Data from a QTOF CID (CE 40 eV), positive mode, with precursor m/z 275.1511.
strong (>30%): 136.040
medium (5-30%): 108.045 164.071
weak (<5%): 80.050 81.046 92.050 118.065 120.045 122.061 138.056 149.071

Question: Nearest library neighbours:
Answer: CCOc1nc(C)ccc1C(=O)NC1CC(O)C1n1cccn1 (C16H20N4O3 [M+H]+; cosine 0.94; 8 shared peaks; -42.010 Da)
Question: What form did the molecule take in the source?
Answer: [M+H]+
Question: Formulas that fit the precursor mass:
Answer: C11H19FN4O3 (-1.1 ppm), C6H20ClFN8O (+2.0 ppm), C14H18N4O2 (+3.1 ppm), C8H20F2N4O4 (-5.2 ppm), C13H22O6 (+8.0 ppm); 13 CHNOPSFCl formulas within 10 ppm
Question: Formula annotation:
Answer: C14H18N4O2
Question: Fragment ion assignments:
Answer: 164.071 C9H10NO2+, 136.040 C7H6NO2+, 108.045 C6H6NO+
Question: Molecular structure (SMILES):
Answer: CCOc1nc(C)ccc1C(=O)N(C)Cc1c[nH]cn1
